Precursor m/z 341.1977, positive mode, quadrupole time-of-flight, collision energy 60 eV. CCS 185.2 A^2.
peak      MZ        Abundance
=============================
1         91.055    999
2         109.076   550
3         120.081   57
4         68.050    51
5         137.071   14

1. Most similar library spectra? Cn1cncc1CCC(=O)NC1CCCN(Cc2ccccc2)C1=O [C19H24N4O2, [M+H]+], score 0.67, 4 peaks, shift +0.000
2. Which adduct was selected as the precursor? [M+H]+
3. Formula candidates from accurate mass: C12H24N10S (-0.6 ppm), C19H24N4O2 (+1.5 ppm), C11H25FN6O5 (+9.9 ppm); 39 CHNOPSFCl formulas within 10 ppm
4. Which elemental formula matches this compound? C19H24N4O2
5. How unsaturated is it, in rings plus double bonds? 10
6. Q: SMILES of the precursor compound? Cc1n[nH]c(C)c1CC(=O)N(C)C1CCN(Cc2ccccc2)C1=O
